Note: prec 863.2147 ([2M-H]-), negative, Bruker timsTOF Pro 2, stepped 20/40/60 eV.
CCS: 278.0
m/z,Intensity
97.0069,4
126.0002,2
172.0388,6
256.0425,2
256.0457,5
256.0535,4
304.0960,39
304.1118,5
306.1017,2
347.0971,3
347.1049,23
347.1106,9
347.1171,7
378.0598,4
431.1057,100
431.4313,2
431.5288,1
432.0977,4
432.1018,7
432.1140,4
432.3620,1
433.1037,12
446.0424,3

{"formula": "C22H19F3N2O2S", "smiles": "O=C(NC(Cc1ccccc1)C(=O)NCc1cccc(C(F)(F)F)c1)c1cccs1"}
